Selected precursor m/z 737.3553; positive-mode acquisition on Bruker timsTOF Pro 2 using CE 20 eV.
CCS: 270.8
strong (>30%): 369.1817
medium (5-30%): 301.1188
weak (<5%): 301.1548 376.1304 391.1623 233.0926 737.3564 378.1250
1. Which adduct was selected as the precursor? [2M+H]+
2. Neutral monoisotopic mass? 368.1736
3. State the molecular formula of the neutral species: C21H24N2O4
4. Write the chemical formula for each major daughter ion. 369.1817 C21H25N2O4+; 301.1548 C17H21N2O3+; 301.1188 C16H17N2O4+
5. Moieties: amide; lactam; benzene ring; furan
6. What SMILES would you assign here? O=C(Nc1ccccc1OC1CCCC1)C1CC(=O)N(Cc2ccco2)C1
